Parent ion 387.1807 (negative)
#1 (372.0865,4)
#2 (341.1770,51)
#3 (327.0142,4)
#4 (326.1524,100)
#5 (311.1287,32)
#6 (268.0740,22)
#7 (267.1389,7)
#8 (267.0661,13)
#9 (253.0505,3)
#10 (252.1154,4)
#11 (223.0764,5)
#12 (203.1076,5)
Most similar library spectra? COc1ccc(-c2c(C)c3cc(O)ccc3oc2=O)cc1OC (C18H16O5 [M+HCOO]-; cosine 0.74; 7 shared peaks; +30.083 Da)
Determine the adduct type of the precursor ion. [M+HCOO]-
What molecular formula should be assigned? C21H26O4
Annotated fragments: 341.1770 C21H25O4-; 326.1524 C20H22O4-; 311.1287 C19H19O4-
Substructure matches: lactone, phenol, methoxy, benzene ring
Name: Neotriptophenolide
Enter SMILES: C1CC2(C)c3c(O)cc(C(C)C)c(OC)c3CCC2C2=C1C(=O)OC2
Family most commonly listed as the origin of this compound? Celastraceae
MS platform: Orbitrap ID-X, MSn scans merged into one pseudo-MS2
Energy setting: NCE 20/30/40/60 merged
